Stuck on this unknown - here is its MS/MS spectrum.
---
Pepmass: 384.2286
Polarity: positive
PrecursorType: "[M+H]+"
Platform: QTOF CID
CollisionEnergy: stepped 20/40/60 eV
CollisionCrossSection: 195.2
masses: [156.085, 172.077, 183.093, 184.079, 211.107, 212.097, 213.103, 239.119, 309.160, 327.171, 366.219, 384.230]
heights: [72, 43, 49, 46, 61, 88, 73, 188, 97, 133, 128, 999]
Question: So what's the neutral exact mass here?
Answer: 383.2209
Question: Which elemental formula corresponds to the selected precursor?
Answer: C22H30N3O3+
Question: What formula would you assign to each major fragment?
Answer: 366.219 C22H28N3O2+, 327.171 C19H23N2O3+, 309.160 C19H21N2O2+, 239.119 C15H15N2O+, 213.103 C13H13N2O+, 212.097 C13H12N2O+, 183.093 C12H11N2+
Question: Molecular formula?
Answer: C22H29N3O3
Question: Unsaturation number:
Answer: 10
Question: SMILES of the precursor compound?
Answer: CCN1CCc2nc3ccccc3c(C(=O)N(C)CC3(O)CCOCC3)c2C1
